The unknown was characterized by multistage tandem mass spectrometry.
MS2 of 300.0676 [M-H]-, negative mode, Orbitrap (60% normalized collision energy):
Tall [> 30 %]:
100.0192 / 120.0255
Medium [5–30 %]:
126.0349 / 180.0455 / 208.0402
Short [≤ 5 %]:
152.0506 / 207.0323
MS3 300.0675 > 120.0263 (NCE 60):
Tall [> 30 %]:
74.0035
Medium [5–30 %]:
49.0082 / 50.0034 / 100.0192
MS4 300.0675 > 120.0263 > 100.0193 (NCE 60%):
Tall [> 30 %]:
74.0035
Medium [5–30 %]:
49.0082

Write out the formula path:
C16H11FNO4- -(C9H8O4)-> C7H3FN- -(FH)-> C7H2N-
Question: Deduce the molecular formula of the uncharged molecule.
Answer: C16H12FNO4
Question: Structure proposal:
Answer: O(c1ccc(Oc2ccc(C#N)cc2F)cc1)C(C)C(=O)O
Question: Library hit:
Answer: Cyhalofop
